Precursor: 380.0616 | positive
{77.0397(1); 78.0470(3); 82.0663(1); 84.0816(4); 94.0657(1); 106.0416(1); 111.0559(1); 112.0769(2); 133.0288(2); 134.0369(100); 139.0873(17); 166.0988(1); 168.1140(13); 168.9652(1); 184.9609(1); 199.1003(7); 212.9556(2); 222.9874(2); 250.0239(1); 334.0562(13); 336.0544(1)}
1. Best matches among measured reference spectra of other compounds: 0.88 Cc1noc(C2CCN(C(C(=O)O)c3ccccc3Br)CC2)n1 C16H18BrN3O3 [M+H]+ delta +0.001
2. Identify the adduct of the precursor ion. [M+H]+
3. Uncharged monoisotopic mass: 379.0532
4. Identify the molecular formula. C16H18BrN3O3
5. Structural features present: carboxylic acid, tertiary amine, benzene ring, piperidine, aryl bromide
6. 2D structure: Cc1noc(C2CCCN(C(C(=O)O)c3ccccc3Br)C2)n1
7. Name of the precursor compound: 2-(2-bromophenyl)-2-[3-(3-methyl-1,2,4-oxadiazol-5-yl)piperidin-1-yl]acetic acid
8. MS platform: Bruker timsTOF Pro 2
9. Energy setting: 40 eV
10. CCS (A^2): 179.3
